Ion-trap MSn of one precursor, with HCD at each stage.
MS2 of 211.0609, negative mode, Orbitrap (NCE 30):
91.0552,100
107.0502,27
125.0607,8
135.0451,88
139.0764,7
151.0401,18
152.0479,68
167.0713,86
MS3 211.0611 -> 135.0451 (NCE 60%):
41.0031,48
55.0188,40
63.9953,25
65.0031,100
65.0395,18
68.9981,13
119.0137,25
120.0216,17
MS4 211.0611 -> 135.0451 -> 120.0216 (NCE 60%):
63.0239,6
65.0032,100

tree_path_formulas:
C10H11O5- -(C2H4O3)-> C8H7O2- -(CH3)-> C7H4O2-
adduct: [M-H]-
formula: C10H12O5
class: Pyranones and derivatives
smiles: COc1cc(C(C)CC(=O)O)oc(=O)c1
